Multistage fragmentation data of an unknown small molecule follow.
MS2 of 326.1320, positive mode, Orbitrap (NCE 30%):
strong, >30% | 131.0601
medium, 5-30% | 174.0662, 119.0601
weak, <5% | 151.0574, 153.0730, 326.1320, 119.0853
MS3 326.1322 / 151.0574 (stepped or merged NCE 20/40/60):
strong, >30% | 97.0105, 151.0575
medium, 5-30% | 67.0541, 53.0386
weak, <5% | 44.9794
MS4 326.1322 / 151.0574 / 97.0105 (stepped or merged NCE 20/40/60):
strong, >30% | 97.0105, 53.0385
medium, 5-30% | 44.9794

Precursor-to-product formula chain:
C18H20N3OS+, minus C9H9N3O gives C9H11S+, minus C4H6 gives C5H5S+
Adduct	[M+H]+
Formula	C18H19N3OS
Smiles	O=C(NCc1cnn2ccccc12)C1(c2cccs2)CCCC1
